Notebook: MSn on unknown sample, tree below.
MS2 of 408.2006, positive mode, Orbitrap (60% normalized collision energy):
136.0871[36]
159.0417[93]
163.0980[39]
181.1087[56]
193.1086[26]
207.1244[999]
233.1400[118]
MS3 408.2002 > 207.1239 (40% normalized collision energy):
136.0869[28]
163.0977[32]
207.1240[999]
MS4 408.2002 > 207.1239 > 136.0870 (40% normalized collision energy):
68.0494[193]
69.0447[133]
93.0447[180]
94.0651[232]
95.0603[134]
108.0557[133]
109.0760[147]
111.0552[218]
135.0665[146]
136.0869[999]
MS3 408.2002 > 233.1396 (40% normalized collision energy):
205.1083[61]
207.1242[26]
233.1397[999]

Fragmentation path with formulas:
C20H25F3N5O+ -(C10H10F3N)-> C10H15N4O+ -(C3H5NO)-> C7H10N3+
C20H25F3N5O+ -(C8H8F3N)-> C12H17N4O+
Question: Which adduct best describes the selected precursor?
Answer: [M+H]+
Question: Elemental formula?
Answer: C20H24F3N5O
Question: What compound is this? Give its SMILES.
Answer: FC(F)(F)c1cccc(CN2CCN(c3nccc(N4CCOCC4)n3)CC2)c1
Question: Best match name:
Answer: 4-[2-(4-{[3-(trifluoromethyl)phenyl]methyl}piperazin-1-yl)pyrimidin-4-yl]morpholine
